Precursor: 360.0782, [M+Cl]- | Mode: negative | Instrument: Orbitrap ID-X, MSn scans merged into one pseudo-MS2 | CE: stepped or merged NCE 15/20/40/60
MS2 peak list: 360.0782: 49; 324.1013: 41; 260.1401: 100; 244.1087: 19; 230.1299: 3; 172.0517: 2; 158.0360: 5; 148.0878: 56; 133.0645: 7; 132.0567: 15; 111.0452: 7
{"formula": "C14H19N3O4S", "smiles": "CN1c2ccc(NC(=O)C3CCOCC3)cc2N(C)S1(=O)=O"}
